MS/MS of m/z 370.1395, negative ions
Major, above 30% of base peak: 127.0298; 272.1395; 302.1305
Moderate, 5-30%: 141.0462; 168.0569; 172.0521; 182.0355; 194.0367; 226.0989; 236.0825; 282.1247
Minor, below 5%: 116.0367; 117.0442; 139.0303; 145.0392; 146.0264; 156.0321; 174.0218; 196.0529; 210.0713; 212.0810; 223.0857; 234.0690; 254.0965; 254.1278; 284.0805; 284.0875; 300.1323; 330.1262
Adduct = [M-H]-
Candidate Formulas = C14H21F4N3O4 (-0.1 ppm), C12H24ClF2N7S (-0.7 ppm), C16H25ClF3NO3 (-2.0 ppm), C17H20F3N3O3 (+3.0 ppm), C13H24F6NO2P (+5.1 ppm); 80 CHNOPSFCl formulas within 10 ppm
Formula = C17H20F3N3O3
Precursor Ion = C17H19F3N3O3-
Fragments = 302.1305 C16H17FN3O2-; 272.1395 C15H18N3O2-; 226.0989 C13H12N3O-; 168.0569 C10H6N3-; 127.0298 C8H3N2-
Groups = amide, methoxy, benzene ring, pyrrolidine, imidazole, trifluoromethyl
Smiles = COCC1(C)CCN(C(=O)c2ccc3c(c2)[nH]c(=O)n3CC(F)(F)F)C1
Instrument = Bruker timsTOF Pro 2
Collision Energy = 60 eV
Ccs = 195.8
